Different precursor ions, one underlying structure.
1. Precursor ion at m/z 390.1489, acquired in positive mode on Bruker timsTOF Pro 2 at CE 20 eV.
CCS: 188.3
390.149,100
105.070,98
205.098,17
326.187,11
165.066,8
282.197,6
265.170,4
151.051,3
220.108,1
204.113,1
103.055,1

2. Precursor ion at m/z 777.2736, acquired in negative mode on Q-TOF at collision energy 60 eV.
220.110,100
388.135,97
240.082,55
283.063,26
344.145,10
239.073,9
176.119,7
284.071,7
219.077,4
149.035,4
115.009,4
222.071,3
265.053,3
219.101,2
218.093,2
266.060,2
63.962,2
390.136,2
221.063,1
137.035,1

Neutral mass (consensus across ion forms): 389.1416 from 390.1489 as [M+H]+, 389.1404 from 777.2736 as [2M-H]-
{"formula": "C19H23N3O4S", "fragments": "from the [M+H]+ precursor, 205.098 C11H13N2O2+, 165.066 C8H9N2O2+, 151.051 C7H7N2O2+, 105.070 C8H9+", "smiles": "Cc1ccccc1CS(=O)(=O)NC1CCN(c2ccc(C(=O)O)cn2)CC1"}
